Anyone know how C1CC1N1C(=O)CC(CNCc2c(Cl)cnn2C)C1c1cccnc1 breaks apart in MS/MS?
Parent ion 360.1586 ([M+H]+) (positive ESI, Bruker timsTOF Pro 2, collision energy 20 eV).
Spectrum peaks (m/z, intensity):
- 360.159	78%
- 303.100	6%
- 149.108	6%
- 146.062	3%
- 129.022	100%
CCS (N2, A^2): 182.0
